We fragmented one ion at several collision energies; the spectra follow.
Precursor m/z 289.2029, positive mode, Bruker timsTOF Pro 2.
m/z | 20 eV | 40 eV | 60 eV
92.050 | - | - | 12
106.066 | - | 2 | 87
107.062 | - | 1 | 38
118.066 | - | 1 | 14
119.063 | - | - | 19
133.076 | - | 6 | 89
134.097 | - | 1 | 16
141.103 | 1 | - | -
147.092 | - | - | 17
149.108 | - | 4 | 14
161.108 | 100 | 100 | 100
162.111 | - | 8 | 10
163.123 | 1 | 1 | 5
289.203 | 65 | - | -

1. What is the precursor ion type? [M+H]+
2. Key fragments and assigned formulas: 161.108 C10H13N2+, 149.108 C9H13N2+, 147.092 C9H11N2+, 133.076 C8H9N2+, 118.066 C8H8N+, 107.062 C6H7N2+, 106.066 C7H8N+, 92.050 C6H6N+
3. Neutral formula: C16H24N4O
4. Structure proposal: CC1CC(=O)NCCN1Cc1ccc(N2CCCC2)nc1
5. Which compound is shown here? 7-methyl-1-{[6-(pyrrolidin-1-yl)pyridin-3-yl]methyl}-1,4-diazepan-5-one
